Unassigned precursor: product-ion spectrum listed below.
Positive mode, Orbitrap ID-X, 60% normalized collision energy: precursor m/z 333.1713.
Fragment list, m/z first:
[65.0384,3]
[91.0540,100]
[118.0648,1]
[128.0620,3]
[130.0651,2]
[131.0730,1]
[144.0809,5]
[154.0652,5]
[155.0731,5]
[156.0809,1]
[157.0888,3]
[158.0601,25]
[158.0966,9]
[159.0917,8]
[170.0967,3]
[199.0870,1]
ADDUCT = [M+H]+
PRECURSOR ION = C20H21N4O+
FORMULA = C20H20N4O
GROUPS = amide, benzene ring
SMILES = Cc1ccc(-n2nnc(C(=O)NCc3ccccc3)c2C2CC2)cc1
NAME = N-benzyl-5-cyclopropyl-1-(4-methylphenyl)-1H-1,2,3-triazole-4-carboxamide
